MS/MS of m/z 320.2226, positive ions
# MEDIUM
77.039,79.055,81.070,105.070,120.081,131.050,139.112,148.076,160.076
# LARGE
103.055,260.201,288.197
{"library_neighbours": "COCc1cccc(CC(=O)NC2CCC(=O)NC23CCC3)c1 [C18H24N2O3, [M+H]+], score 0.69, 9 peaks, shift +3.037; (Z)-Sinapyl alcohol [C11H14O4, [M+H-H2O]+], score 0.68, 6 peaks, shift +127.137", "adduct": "[M+H]+", "neutral_mass": "319.2147", "candidate_formulas": "C12H29N7OS (-0.3 ppm), C19H29NO3 (+1.8 ppm), C14H30ClN5O (+4.5 ppm); 11 CHNOPSFCl formulas within 10 ppm", "formula": "C19H29NO3", "fragments": "288.197 C18H26NO2+, 260.201 C17H26NO+, 103.055 C8H7+", "neutral_losses": "CH4O (methanol) to 288.197", "groups": "amide, methoxy, benzene ring", "smiles": "COC(C)(C(=O)NCC1CCCOC1C(C)C)c1ccccc1", "instrument": "Bruker timsTOF Pro 2", "collision_energy": "stepped 20/40/60 eV", "ccs": "257.8"}
